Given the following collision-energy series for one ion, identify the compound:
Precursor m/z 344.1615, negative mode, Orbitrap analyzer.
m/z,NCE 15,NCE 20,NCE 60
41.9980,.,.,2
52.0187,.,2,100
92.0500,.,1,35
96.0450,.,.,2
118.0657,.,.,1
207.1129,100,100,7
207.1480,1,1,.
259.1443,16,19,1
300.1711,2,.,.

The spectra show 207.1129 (C11H15N2O2-) as the strongest signal at low energy, with 52.0187 (C3H2N-) taking its place at high energy.
Fragmented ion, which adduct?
[M-H]-
Key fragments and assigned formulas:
259.1443 C15H19N2O2-; 207.1129 C11H15N2O2-; 92.0500 C6H6N-; 52.0187 C3H2N-
From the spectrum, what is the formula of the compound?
C18H23N3O4
SMILES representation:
c1ccc(N2N=C(C(=O)O)CC2C(=O)NC2CCOC(C)(C)C2)cc1
